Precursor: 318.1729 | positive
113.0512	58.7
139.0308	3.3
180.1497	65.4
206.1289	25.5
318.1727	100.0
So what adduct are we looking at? [M+H]+
Based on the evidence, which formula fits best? C16H20FN5O
Identify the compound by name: 3-[3-(cyclohexylmethyl)-1H-pyrazol-5-yl]-1-(3-fluoropyridin-4-yl)urea
Structure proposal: O=C(Nc1cc(CC2CCCCC2)n[nH]1)Nc1ccncc1F
Which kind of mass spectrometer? Bruker timsTOF Pro 2
CE: 20 eV
Collision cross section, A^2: 185.3
